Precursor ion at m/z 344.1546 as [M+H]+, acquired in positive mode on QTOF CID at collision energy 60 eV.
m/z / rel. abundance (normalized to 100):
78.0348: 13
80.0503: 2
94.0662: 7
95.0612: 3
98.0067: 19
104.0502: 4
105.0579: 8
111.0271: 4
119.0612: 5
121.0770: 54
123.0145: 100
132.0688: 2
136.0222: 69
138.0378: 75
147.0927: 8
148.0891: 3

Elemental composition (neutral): C17H21N5OS
Structure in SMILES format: c1ccc(N2CCN(C(=O)NC(c3nccs3)C3CC3)CC2)nc1
